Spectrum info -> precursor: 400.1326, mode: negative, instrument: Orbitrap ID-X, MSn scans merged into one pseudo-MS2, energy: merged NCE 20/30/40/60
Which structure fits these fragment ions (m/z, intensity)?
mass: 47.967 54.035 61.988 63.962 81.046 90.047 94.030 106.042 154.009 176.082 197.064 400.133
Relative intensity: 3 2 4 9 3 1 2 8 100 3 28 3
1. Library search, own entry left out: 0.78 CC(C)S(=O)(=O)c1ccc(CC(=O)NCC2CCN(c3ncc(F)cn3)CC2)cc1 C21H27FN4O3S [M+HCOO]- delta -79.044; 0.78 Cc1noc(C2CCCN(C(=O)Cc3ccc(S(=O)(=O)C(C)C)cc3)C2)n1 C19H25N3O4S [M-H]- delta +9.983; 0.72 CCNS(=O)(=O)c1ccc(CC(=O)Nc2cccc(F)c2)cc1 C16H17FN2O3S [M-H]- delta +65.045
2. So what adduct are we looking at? [M-H]-
3. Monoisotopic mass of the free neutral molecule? 401.1409
4. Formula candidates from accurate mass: C9H23ClF3N7O5 (-0.6 ppm), C13H20FN9O3S (+1.2 ppm), C10H21F2N9O4S (-1.6 ppm), C20H23N3O4S (-2.6 ppm); 71 CHNOPSFCl formulas within 5 ppm
5. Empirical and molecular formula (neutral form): C20H23N3O4S
6. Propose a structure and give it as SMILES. c1cc(CNC(=O)Cc2ccc(S(=O)(=O)C(C)C)cc2)oc1-c1ccnn1C
